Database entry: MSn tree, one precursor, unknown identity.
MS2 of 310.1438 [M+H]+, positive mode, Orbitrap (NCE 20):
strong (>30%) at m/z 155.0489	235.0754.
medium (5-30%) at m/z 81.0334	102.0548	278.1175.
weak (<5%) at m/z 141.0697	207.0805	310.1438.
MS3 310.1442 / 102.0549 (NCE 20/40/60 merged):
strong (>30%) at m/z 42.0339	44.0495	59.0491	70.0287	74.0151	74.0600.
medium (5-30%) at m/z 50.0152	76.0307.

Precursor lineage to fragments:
C19H20NO3+, minus C15H12O gives C4H8NO2+
Question: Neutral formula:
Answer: C19H19NO3
Question: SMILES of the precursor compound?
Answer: COCCN(Cc1ccoc1)C(=O)c1cccc2ccccc12
